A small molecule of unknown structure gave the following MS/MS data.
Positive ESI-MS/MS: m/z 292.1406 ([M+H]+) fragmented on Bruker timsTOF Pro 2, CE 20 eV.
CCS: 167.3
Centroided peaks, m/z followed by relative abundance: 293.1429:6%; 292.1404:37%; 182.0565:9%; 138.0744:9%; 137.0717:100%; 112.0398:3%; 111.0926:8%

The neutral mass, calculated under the [M+H]+ assumption, is 292.1406 - 1.0073 = 291.1333 Da.
At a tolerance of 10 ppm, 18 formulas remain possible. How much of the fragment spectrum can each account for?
C13H17N5O3 +0.6 ppm, 95%
C11H19F2N5S +1.4 ppm, 93%
C10H18FN5O4 -3.3 ppm, 89%
C8H18ClN9O +3.6 ppm, 89%
Coverage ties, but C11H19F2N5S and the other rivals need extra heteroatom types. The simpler C13H17N5O3 is right (+0.6 ppm; RDBE 8).
Major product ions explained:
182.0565 C7H8N3O3+, loss of C6H10N2
137.0717 C7H9N2O+, loss of C6H9N3O2
111.0926 C6H11N2+, loss of C7H7N3O3
The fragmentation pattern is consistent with N1(C(=O)c2c(C)nn(C)c2C)CCOCC1c1ncon1, formula C13H17N5O3.
